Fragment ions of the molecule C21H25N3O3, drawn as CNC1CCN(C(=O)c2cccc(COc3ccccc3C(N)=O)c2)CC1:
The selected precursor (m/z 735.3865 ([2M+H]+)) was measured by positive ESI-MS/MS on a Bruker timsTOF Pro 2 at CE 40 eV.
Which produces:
{"mz": [231.1500,285.1239,351.1708,368.1977],
 "intensity": [9,5,4,100]}
